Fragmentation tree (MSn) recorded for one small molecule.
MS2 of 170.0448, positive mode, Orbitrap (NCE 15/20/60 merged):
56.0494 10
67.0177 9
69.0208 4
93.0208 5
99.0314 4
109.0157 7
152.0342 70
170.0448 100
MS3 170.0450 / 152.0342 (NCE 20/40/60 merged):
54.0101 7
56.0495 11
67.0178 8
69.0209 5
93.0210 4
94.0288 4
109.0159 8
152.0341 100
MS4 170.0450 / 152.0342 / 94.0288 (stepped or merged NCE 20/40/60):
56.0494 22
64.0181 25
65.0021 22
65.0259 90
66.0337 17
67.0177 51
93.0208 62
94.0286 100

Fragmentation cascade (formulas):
C7H8NO4+, minus H2O gives C7H6NO3+, minus C2H2O2 gives C5H4NO+
ADDUCT: [M+H]+
FORMULA: C7H7NO4
SMILES: COc1cc[nH]c(=O)c1C(=O)O
